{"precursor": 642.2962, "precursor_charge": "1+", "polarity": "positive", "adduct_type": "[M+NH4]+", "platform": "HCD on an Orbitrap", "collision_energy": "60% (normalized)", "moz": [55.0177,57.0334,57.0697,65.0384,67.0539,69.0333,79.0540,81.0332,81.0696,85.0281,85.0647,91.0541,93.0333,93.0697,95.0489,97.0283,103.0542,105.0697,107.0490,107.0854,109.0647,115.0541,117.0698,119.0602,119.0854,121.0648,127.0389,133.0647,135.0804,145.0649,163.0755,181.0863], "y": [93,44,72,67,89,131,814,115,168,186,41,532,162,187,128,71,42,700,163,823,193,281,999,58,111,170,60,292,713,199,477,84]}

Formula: C27H44O16. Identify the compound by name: Kanokoside D. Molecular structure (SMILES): C(OC1OC(CO)C(O)C(O)C1O)C1OC(OCC2=COC(OC(=O)CC(C)C)C3C2CC(O)C3CO)C(O)C(O)C1O. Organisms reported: Valeriana officinalis, Valeriana fauriei.
